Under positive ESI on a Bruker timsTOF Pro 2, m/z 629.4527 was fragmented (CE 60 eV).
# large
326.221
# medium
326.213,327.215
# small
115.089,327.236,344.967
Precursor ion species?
[2M+Na]+
State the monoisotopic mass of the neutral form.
303.2311
Proposed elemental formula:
C18H29N3O
Q: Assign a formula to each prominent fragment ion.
326.221 C18H29N3NaO+
Name:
1-(2,2-dipropylpyrrolidin-1-yl)-3-(2-methylpyrimidin-4-yl)propan-1-one
Identify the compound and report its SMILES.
CCCC1(CCC)CCCN1C(=O)CCc1ccnc(C)n1
